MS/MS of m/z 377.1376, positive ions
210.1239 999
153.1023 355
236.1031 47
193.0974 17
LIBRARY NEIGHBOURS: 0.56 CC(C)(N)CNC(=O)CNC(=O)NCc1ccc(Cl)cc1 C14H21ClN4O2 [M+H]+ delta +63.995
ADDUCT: [M+H]+
NEUTRAL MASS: 376.1302
FORMULA: C18H21ClN4O3
FRAGMENTS: 236.1031 C11H14N3O3+, 210.1239 C10H16N3O2+, 153.1023 C8H13N2O+
RDBE: 10
SMILES: Cc1cc(C2CCCN2C(=O)CNC(=O)NCc2ccc(Cl)cc2)no1
INSTRUMENT: Orbitrap ID-X
COLLISION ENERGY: NCE 15%
